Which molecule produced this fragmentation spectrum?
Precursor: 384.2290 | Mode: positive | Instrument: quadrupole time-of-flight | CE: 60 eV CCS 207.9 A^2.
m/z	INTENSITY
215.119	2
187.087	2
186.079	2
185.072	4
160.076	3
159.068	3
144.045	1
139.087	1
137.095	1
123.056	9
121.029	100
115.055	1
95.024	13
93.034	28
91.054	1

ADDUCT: [M+H]+
FORMULA: C22H29N3O3
NAME: 4-[4-(cyclohexyloxy)benzoyl]-2-(1-ethyl-1H-pyrazol-4-yl)morpholine
SMILES: CCn1cc(C2CN(C(=O)c3ccc(OC4CCCCC4)cc3)CCO2)cn1
